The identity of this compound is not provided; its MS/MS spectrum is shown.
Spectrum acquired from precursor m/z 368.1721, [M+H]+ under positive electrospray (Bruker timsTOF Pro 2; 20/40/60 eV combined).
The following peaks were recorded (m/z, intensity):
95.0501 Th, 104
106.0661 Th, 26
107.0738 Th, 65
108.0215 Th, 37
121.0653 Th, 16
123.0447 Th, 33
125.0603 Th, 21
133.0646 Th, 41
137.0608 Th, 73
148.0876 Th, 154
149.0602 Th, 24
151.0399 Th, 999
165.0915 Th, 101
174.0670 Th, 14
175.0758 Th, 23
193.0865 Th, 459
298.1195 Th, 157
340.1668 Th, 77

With [M+H]+ as the ion type, we get M = 368.1721 - 1.0073 = 367.1648.
My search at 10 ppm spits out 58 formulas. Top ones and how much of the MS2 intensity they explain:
C19H21N5O3 +1.0 ppm, 100%
C16H22FN5O4 -2.1 ppm, 94%
C14H22ClN9O +3.4 ppm, 100%
C13H22N9O2P +3.9 ppm, 100%
C14H21F4N5O2 +4.6 ppm, 99%
Fragment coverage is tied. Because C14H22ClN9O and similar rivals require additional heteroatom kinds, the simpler C19H21N5O3 is chosen (+1.0 ppm; RDBE 12).
The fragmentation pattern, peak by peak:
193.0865 C11H13O3+, loss of C8H9N5
165.0915 C10H13O2+, loss of C9H9N5O
151.0399 C8H7O3+, loss of C11H15N5
137.0608 C8H9O2+, loss of C11H13N5O
133.0646 C9H9O+, loss of C10H13N5O2
107.0738 C7H9N+, loss of C12H13N4O3
95.0501 C6H7O+, loss of C13H15N5O2
The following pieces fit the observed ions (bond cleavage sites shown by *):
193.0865 *C(=O)c1ccc(OC)cc1OCCC
165.0915 *c1ccc(OC)cc1OCCC
151.0399 *Oc1cc(OC)ccc1C(*)=O
137.0608 *COc1cc(OC)ccc1*
Taken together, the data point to CCCOc1cc(OC)ccc1C(=O)Nc1cc(-n2cnnn2)ccc1C (C19H21N5O3).
